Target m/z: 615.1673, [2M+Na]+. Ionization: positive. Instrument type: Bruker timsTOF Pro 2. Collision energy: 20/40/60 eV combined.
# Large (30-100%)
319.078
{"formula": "C13H11F3N4O"}
